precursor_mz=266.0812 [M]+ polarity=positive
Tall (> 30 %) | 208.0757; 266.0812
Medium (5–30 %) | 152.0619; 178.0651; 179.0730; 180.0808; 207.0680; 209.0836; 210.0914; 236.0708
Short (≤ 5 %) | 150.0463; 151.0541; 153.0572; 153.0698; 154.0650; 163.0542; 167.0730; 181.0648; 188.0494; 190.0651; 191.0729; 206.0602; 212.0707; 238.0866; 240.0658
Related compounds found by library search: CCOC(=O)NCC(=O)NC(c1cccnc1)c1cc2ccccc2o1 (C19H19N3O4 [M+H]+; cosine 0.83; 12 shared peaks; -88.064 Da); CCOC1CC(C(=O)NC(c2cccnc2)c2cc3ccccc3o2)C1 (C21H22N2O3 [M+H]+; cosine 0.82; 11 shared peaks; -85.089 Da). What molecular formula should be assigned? C16H12NO3+. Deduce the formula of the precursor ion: C16H12NO3+. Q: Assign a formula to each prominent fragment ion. 208.0757 C14H10NO+, 207.0680 C14H9NO+, 180.0808 C13H10N+. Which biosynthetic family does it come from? Alkaloids / Tyrosine alkaloids. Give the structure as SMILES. Oc1cc2c3c(c1)c1cc4c(cc1c[n+]3CC2)OCO4. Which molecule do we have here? Ungeremine. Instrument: Orbitrap ID-X, MSn scans merged into one pseudo-MS2. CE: stepped or merged NCE 20/40/60/75.
